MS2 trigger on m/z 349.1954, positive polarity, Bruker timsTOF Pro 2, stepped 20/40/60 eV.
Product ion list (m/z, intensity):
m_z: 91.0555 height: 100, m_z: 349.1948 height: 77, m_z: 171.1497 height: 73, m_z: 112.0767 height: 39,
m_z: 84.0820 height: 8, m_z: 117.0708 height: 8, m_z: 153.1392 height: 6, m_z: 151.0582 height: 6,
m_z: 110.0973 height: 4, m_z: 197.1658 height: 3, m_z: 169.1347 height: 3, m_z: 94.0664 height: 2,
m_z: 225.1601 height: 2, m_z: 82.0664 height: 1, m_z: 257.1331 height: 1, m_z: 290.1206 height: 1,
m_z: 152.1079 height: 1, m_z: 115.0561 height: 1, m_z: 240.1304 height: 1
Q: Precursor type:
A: [M+H]+
Q: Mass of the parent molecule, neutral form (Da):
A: 348.1871
Q: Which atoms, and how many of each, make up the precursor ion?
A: C19H29N2O2S+
Q: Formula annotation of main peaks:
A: 171.1497 C9H19N2O+; 153.1392 C9H17N2+; 112.0767 C6H10NO+; 91.0555 C7H7+; 84.0820 C5H10N+
Q: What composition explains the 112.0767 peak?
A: C6H10NO+
Q: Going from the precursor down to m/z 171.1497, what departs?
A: C10H10OS
Q: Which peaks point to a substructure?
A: 91.0555 = benzyl/tropylium, 84.0820 = tetrahydropyridinium (piperidine type)
Q: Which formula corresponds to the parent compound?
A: C19H28N2O2S
Q: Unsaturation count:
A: 7
Q: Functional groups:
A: amide; thioether; benzene ring; piperidine
Q: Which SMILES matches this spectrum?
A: CCCNC(=O)C1CCN(C(=O)C(C)SCc2ccccc2)CC1
